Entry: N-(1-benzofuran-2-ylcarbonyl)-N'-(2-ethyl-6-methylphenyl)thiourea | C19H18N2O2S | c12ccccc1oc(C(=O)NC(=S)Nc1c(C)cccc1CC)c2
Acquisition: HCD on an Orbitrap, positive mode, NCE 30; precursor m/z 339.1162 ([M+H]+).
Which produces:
- strong [over 30%]: 162.055 [C9H8NO2+]
- medium [5 to 30%]: 119.049 [C8H7O+],136.112 [C9H14N+],144.081,145.028 [C9H5O2+],178.069 [C10H12NS+]
- weak [up to 5%]: 245.075,339.118
